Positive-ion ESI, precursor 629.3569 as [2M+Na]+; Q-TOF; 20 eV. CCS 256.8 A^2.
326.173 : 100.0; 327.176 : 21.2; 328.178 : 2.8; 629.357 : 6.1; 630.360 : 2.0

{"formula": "C18H25NO3", "fragments": "326.173 C18H25NNaO3+"}
